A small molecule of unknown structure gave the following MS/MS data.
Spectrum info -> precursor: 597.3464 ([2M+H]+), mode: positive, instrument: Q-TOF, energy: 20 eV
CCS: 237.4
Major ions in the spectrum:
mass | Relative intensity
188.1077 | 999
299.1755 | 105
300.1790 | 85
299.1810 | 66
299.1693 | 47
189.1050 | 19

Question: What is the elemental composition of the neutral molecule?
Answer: C18H22N2O2
Question: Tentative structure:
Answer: c1cc(C(C)NCc2ccc(C)o2)ccc1N1CCCC1=O
Question: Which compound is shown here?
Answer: 1-[4-(1-{[(5-methylfuran-2-yl)methyl]amino}ethyl)phenyl]pyrrolidin-2-one
